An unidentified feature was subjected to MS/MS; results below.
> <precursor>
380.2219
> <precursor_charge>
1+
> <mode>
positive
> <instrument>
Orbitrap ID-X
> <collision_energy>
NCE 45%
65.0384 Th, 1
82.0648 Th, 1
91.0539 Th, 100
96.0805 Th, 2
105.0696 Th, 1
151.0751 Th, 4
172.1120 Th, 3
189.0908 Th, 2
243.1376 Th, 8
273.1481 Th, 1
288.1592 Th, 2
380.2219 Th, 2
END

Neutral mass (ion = [M+H]+): 380.2219 - 1.0073 = 379.2146 Da.
Mass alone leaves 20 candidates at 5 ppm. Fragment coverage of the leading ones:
C24H29NO3 -0.3 ppm, 100%
C19H30ClN5O +1.9 ppm, 100%
C17H29N7OS -2.1 ppm, 100%
C18H30N5O2P +2.4 ppm, 100%
Result: C24H29NO3 (-0.3 ppm, RDBE 11). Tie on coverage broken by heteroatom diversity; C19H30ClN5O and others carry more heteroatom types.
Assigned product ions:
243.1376 C16H19O2+, loss of C8H11NO
151.0751 C9H11O2+, loss of C15H19NO
91.0539 C7H7+, loss of C17H23NO3; benzyl/tropylium
Substructures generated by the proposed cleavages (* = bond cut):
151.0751 *Cc1cc(OC)c(OC)cc1*
91.0539 *Cc1ccccc1
Everything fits donepezil, C24H29NO3, SMILES COc1cc2c(cc1OC)C(=O)C(CC1CCN(Cc3ccccc3)CC1)C2.
Chemical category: Piperidines / Benzylpiperidines
